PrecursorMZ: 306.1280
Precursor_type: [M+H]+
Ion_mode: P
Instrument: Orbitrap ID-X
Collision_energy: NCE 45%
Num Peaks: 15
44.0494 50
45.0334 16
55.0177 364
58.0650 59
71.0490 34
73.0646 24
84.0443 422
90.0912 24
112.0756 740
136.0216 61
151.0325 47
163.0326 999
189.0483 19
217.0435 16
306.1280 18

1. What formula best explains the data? C15H19N3O2S
2. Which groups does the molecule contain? amide; methoxy; aniline nitrogen; benzene ring; thiazole
3. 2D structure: COCCCNC(=O)C1CN(c2nc3ccccc3s2)C1
